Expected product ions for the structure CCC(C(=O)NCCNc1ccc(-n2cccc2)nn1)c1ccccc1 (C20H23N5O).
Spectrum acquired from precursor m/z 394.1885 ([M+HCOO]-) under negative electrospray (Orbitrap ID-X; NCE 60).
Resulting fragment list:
**large [over 30%]** 44.998
**medium [5 to 30%]** 41.998; 66.034; 159.067; 202.109
